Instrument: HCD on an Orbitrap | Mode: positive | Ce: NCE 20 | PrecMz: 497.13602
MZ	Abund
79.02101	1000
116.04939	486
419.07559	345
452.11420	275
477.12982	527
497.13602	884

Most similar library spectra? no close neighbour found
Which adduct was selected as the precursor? [M+H]+
Possible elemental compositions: C14H25F4N6O5PS (+1.3 ppm), C24H16F4N6O2 (+3.3 ppm), C23H18F2N6O5 (-3.9 ppm); 241 CHNOPSFCl formulas within 5 ppm
Formula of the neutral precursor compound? C24H16F4N6O2
The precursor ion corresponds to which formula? C24H17F4N6O2+
MS2 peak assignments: 477.12982 C24H16F3N6O2+, 452.11420 C23H14F4N5O+, 116.04939 C8H6N+
Structural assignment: Cc1c(NC(=O)c2cc(C(N)=O)nc3cc(F)ccc23)c(C(F)(F)F)nn1Cc1ccc(C#N)cc1
